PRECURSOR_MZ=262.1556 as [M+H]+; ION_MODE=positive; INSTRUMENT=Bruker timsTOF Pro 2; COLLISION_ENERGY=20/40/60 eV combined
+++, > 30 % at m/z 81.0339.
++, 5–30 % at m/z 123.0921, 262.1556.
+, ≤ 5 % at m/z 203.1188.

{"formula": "C14H19N3O2", "fragments": "123.0921 C7H11N2+; 81.0339 C5H5O+", "smiles": "Cc1cc(C)n(C(C)C(=O)N(C)Cc2ccco2)n1"}
